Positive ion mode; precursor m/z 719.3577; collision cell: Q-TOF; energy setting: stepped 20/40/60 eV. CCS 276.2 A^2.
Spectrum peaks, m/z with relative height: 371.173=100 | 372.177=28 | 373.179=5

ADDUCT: [2M+Na]+
FORMULA: C22H24N2O2
